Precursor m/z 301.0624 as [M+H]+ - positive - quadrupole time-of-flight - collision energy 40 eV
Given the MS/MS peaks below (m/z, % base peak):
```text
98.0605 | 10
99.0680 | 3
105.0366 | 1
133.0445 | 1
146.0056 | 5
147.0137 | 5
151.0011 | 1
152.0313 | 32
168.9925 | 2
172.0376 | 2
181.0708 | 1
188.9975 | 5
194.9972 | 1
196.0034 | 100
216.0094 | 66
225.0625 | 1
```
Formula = C13H11F3N2OS
Smiles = C=CCNC(=O)CSc1ccc(C#N)c(C(F)(F)F)c1
Name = 2-{[4-cyano-3-(trifluoromethyl)phenyl]sulfanyl}-N-(prop-2-en-1-yl)acetamide
